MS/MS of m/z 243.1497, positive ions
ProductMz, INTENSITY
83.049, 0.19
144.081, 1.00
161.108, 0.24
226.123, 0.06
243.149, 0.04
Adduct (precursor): [M+H]+. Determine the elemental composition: C15H18N2O. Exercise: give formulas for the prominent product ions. 161.108 C10H13N2+; 144.081 C10H10N+; 83.049 C5H7O+. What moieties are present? amide, benzene ring, indole. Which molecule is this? N-[2-(1H-indol-5-yl)ethyl]-2-methylcyclopropane-1-carboxamide. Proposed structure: CC1CC1C(=O)NCCc1ccc2[nH]ccc2c1. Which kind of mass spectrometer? Bruker timsTOF Pro 2. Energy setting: 20 eV. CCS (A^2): 154.4.
